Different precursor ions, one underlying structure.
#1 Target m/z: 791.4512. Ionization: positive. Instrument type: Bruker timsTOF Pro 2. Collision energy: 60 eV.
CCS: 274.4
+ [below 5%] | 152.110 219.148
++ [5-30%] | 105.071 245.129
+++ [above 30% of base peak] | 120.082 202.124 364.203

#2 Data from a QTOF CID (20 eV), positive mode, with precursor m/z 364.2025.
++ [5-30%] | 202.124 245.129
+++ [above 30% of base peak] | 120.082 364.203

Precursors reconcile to 395.2220 from 791.4512 as [2M+H]+, 395.2214 from 364.2025 as [M+H-CH3OH]+.
{"formula": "C23H29N3O3", "fragments": "from the [2M+H]+ precursor, 202.124 C13H16NO+; 120.082 C8H10N+; 105.071 C8H9+", "smiles": "COCc1ccccc1CNC(=O)NCc1ccc(C(=O)N2CCCCC2)cc1"}
